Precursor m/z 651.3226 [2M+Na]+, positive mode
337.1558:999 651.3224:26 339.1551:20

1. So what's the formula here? C15H26N2O3S
2. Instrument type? Bruker timsTOF Pro 2
3. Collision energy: 20 eV
4. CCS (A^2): 251.7
